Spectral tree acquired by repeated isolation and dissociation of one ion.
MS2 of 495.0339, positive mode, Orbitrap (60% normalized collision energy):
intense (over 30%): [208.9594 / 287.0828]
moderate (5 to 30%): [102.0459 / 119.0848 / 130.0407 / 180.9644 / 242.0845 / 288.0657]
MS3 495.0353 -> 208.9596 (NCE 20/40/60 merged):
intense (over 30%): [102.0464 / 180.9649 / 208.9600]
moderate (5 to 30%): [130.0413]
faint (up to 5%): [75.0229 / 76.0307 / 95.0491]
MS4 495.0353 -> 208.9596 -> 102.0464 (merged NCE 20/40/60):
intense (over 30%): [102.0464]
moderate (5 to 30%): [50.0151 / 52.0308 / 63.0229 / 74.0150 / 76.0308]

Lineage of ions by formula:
C24H17BrFN2O4+ -(C15H11FN2O3)-> C9H6BrO+ -(CBrO)-> C8H6+
1. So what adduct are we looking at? [M+H]+
2. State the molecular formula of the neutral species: C24H16BrFN2O4
3. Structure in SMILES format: O=C(O)Cc1ccc2oc(-c3ccc(NC(=O)C=Cc4ccc(Br)cc4)c(F)c3)nc2c1
